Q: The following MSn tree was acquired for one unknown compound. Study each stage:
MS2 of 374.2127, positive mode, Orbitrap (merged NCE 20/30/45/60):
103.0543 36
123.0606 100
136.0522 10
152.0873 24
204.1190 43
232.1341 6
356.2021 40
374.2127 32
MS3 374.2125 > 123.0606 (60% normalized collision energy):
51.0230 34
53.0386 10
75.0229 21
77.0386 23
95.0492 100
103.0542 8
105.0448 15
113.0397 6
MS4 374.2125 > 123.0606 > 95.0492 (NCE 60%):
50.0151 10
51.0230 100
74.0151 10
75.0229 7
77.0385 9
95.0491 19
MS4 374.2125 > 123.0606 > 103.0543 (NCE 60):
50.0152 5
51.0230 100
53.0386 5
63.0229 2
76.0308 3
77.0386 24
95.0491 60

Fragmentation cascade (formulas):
C22H29FNO3+ -(C14H21NO3)-> C8H8F+ -(FH)-> C8H7+
adduct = [M+H]+
formula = C22H28FNO3
class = Benzenoids > Benzene and substituted derivatives > Methoxybenzenes
smiles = COc1cccc(C(O)C2CCN(CCc3ccc(F)cc3)CC2)c1OC
name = Volinanserin
